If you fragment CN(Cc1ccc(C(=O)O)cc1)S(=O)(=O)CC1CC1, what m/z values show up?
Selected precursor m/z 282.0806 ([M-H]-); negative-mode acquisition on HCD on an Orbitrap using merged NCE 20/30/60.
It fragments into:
63.9620 = 12 O2S-; 92.9885 = 19 CH3NO2S-; 93.9963 = 7 CH4NO2S-; 107.9756 = 15; 119.0168 = 45 C4H7O2S-; 121.0323 = 4 C4H9O2S-; 148.0432 = 100 C5H10NO2S-; 282.0805 = 45 C13H16NO4S-
